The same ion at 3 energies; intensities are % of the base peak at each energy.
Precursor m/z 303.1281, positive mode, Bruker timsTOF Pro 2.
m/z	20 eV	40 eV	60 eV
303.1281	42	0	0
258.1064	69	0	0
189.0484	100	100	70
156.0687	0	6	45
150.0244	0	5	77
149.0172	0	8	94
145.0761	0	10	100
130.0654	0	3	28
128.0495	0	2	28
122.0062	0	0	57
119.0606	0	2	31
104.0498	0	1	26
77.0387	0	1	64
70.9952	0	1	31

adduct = [M+H]+
fragments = 258.1064 C14H16N3S+, 189.0484 C10H9N2S+, 150.0244 C7H6N2S+, 149.0172 C7H5N2S+, 122.0062 C6H4NS+, 77.0387 C6H5+
formula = C15H18N4OS
smiles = NC(=O)C1CCCN1Cc1csc(Nc2ccccc2)n1
name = 1-{[2-(phenylamino)-1,3-thiazol-4-yl]methyl}pyrrolidine-2-carboxamide
